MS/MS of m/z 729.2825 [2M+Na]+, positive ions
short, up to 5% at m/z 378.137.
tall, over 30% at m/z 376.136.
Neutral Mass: 353.1461
Formula: C18H24FNO3S
Instrument: Bruker timsTOF Pro 2
Collision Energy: stepped 20/40/60 eV
Ccs: 272.4
